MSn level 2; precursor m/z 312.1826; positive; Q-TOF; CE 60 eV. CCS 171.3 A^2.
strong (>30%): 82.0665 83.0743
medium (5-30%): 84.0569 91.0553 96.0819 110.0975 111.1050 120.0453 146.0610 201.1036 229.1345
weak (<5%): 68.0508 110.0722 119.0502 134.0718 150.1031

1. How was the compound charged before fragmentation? [M+H]+
2. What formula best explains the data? C17H21N5O
3. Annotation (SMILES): Cc1nc(C2CCCCN2CCOc2ccccc2C#N)n[nH]1
